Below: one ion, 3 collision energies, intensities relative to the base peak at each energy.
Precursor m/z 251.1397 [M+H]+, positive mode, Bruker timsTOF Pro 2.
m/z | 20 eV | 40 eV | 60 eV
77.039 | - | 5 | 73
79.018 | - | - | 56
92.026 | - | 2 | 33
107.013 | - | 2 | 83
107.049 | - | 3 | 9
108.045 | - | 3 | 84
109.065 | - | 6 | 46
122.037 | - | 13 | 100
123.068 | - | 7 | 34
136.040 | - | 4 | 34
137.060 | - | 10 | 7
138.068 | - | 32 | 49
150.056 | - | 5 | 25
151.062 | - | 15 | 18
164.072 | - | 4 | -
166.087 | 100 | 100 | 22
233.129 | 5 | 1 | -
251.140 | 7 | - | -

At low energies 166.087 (C9H12NO2+) dominates the spectrum; 122.037 (C7H6O2+) does so at high energies.
What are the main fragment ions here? 166.087 C9H12NO2+, 151.062 C8H9NO2+, 150.056 C8H8NO2+, 138.068 C8H10O2+, 137.060 C8H9O2+, 136.040 C7H6NO2+, 123.068 C7H9NO+, 122.037 C7H6O2+. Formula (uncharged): C13H18N2O3. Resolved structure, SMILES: c1(OC)cc(OC)cc(N2CCC(NC)C2=O)c1.
